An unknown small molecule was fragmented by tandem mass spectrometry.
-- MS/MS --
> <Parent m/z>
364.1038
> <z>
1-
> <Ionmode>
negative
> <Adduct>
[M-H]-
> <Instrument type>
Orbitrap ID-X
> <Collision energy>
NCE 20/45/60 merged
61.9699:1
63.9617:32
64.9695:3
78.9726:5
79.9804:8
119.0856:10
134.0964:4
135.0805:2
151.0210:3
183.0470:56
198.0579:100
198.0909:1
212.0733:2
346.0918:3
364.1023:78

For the [M-H]- case the neutral comes to 364.1038 + 1.0073 = 365.1111 Da.
Accurate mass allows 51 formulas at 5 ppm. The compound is C18H23NO3S2 (-2.4 ppm, 8 rings plus double bonds).
The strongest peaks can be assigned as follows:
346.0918 C18H20NO2S2-, loss of water (H2O)
198.0579 C9H12NO2S-, loss of C9H10OS
183.0470 C9H11O2S-, loss of C9H11NOS
119.0856 C9H11-, loss of C9H11NO3S2
79.9804 H2NO2S-, loss of C18H20OS
78.9726 HNO2S-, loss of C18H21OS
63.9617 O2S-, loss of C18H22NOS
The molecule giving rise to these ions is Cc1cc(C)c(S(=O)(=O)NCC2(O)CCCc3sccc32)cc1C (C18H23NO3S2).
